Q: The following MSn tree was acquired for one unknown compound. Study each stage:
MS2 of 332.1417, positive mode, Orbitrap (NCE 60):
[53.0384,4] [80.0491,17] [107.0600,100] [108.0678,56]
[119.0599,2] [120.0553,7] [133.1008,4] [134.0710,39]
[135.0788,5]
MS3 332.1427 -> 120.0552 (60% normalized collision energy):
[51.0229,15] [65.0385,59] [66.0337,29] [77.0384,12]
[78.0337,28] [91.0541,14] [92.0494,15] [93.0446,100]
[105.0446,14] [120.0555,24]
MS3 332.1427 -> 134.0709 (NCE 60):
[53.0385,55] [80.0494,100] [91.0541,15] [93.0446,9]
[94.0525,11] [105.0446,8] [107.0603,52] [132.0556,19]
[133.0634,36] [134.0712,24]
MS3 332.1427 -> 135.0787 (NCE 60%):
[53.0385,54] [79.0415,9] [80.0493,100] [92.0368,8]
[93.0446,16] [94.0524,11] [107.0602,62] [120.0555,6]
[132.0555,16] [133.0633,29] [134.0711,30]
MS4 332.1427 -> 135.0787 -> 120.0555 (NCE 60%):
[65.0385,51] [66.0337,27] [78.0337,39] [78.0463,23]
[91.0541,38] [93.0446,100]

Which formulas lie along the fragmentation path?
C17H22N3O2S+ -(C11H16O2S)-> C6H6N3+
C17H22N3O2S+ -(C10H14O2S)-> C7H8N3+
C17H22N3O2S+ -(C10H13O2S)-> C7H9N3+ -(CH3)-> C6H6N3+
Adduct	[M+H]+
Formula	C17H21N3O2S
Smiles	Cc1cc(C)c(C)c(S(=O)(=O)N2CCc3ncncc3C2)c1C
